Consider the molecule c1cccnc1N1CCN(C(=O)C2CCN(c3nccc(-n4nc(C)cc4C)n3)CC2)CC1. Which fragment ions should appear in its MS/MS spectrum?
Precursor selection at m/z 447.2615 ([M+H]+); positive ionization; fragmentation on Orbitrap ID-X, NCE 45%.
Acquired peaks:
+++ (30-100%): 256.1555 [C14H18N5+]	284.1507 [C15H18N5O+]	202.1087 [C10H12N5+]
++ (5-30%): 164.1182 [C9H14N3+]	121.0760 [C7H9N2+]
+ (0-5%): 228.1246 [C12H14N5+]	447.2611 [C24H31N8O+]
